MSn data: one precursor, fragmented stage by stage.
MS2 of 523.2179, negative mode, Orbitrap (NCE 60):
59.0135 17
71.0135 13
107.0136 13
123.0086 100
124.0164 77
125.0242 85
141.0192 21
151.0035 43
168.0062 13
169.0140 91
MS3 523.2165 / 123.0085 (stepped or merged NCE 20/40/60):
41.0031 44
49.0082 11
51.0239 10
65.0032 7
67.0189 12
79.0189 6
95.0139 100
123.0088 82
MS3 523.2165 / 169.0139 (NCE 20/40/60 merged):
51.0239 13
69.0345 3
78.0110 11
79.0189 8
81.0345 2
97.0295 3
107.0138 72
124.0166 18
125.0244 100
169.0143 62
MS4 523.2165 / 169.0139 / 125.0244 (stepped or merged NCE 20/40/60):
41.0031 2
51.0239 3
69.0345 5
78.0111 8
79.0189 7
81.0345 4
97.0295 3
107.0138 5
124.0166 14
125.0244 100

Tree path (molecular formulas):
C26H35O11-, minus C20H32O8 gives C6H3O3-
C26H35O11-, minus C19H30O6 gives C7H5O5-, minus CO2 gives C6H5O3-
adduct	[M-H]-
formula	C26H36O11
class	Fatty acyl glycosides
smiles	CC1=CC(=O)CC(C)(C)C1CCC(C)OC1OC(COC(=O)c2cc(O)c(O)c(O)c2)C(O)C(O)C1O
